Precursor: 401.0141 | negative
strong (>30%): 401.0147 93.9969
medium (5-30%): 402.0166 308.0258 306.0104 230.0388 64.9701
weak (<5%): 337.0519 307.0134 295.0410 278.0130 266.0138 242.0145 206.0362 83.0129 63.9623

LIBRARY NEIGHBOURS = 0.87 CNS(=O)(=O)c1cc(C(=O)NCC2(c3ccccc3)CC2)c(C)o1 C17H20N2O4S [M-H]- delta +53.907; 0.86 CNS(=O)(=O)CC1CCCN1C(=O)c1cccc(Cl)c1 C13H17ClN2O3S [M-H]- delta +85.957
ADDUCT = [M-H]-
FORMULA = C16H16Cl2N2O4S
PRECURSOR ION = C16H15Cl2N2O4S-
FRAGMENTS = 306.0104 C15H10Cl2NO2-; 93.9969 CH4NO2S-; 64.9701 HO2S-
SMILES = CNS(=O)(=O)c1cc(C(=O)N2CCc3c(Cl)cc(Cl)cc3C2)c(C)o1
INSTRUMENT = Bruker timsTOF Pro 2
COLLISION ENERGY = stepped 20/40/60 eV
CCS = 198.8
